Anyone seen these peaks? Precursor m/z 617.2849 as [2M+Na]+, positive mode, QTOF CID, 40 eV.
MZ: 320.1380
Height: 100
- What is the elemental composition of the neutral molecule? C17H19N3O2
- Major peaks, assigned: 320.1380 C17H19N3NaO2+
